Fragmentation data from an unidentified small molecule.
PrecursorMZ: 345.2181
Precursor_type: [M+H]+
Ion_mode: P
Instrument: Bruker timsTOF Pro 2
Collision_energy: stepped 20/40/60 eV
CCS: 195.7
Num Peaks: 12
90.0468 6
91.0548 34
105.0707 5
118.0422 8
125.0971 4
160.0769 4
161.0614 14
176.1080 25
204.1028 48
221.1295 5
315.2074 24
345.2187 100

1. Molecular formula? C20H28N2O3
2. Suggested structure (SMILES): O=C(c1ccc(CNC2CCOC23CCCC3)cc1)N1CCOCC1
